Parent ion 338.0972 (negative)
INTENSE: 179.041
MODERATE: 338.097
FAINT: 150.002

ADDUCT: [M-H]-
NEUTRAL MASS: 339.1041
FORMULA: C18H17N3O2S
PRECURSOR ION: C18H16N3O2S-
SMILES: CCC(=O)Nc1ccc(SCc2nnc(-c3ccccc3)o2)cc1
NAME: N-(4-{[(5-PHENYL-1,3,4-OXADIAZOL-2-YL)METHYL]SULFANYL}PHENYL)PROPANAMIDE
INSTRUMENT: Orbitrap ID-X
COLLISION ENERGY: NCE 20
